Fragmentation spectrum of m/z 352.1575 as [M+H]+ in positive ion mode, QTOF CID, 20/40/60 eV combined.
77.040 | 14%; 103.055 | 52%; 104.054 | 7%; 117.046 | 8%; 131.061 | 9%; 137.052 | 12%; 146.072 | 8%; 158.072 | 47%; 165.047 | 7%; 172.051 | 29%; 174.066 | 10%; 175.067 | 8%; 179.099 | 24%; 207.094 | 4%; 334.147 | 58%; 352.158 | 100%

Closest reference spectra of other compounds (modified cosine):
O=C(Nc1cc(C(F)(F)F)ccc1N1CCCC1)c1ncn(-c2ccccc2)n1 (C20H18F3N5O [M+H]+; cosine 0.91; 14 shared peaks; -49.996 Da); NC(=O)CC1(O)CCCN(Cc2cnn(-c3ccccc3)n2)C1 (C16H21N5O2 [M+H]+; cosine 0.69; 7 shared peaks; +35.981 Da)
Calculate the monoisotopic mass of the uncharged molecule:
351.1495
Which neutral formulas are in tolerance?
C19H18FN5O (+2.0 ppm), C17H23FN3O2P (-2.8 ppm), C13H23ClFN5O3 (+8.2 ppm); 54 CHNOPSFCl formulas within 10 ppm
Assigned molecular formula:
C19H18FN5O
Annotate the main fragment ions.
334.147 C19H17FN5+, 179.099 C10H12FN2+, 174.066 C9H8N3O+, 172.051 C9H6N3O+, 137.052 C7H6FN2+
From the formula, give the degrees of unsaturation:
13
Resolved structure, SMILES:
O=C(Nc1c(F)cccc1N1CCCC1)c1ncn(-c2ccccc2)n1
